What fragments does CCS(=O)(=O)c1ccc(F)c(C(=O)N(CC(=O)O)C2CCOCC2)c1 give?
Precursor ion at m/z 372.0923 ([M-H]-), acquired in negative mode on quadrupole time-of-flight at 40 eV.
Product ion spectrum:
strong (>30%): 146.0244 193.9913 215.0946 223.0304 231.0896 279.0565 [C13H13NO4S-]
medium (5-30%): 130.0299 [C8H4NO-] 131.0376 [C8H5NO-] 187.0229 [C8H8FO2S-] 187.1005 222.0228 [C10H8NO3S-] 251.0626 308.0961 [C15H18NO4S-]
Ion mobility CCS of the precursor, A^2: 180.7
